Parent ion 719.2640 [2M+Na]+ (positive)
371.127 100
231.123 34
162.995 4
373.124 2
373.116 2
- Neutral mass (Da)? 348.1368
- Elemental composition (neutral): C15H20N6O2S
- Fragment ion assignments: 162.995 C7H3N2OS+
- Calc. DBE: 9
- Substructures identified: urea, morpholine, thiazole, pyrimidine
- Identify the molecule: 2-[2-(dimethylamino)pyrimidin-4-yl]-N-[(1,3-thiazol-4-yl)methyl]morpholine-4-carboxamide
- Proposed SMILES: CN(C)c1nccc(C2CN(C(=O)NCc3cscn3)CCO2)n1
- Instrument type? Bruker timsTOF Pro 2
- Energy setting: 40 eV
- CCS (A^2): 253.2
